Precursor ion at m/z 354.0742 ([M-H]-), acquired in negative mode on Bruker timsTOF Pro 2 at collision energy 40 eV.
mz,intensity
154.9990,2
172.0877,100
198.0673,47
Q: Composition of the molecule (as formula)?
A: C18H17N3OS2
Q: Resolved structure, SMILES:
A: Cc1c[nH]c(-c2ccccc2NC(=O)C2SCCc3sccc32)n1
Q: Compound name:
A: N-[2-(4-methyl-1H-imidazol-2-yl)phenyl]-4H,6H,7H-thieno[3,2-c]thiopyran-4-carboxamide
